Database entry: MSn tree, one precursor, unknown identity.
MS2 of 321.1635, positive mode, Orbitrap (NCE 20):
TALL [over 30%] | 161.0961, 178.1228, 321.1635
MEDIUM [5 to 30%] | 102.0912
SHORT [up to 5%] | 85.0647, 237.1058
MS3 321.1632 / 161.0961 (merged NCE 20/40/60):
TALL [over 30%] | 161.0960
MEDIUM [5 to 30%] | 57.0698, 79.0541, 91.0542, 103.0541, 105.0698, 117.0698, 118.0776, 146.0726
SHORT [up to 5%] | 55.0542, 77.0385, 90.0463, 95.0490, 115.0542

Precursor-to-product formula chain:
C17H25N2O2S+, minus C6H12N2OS gives C11H13O+
ADDUCT: [M+H]+
FORMULA: C17H24N2O2S
SMILES: CC(C)(C)c1ccc(C(=O)NC(=S)NCC2CCCO2)cc1
NAME: 4-tert-butyl-N-{[(tetrahydro-2-furanylmethyl)amino]carbonothioyl}benzamide
